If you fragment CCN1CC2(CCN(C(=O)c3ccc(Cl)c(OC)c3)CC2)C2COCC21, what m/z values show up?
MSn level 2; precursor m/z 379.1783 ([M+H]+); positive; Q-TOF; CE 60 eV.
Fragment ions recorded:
169.007 (100, C8H6ClO2+), 159.022 (3), 141.011 (50, C7H6ClO+), 125.987 (22, C6H3ClO+), 122.097 (2, C8H12N+), 113.016 (6, C6H6Cl+), 111.000 (21, C6H4Cl+), 77.039 (15, C6H5+)
Ion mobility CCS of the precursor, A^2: 198.3
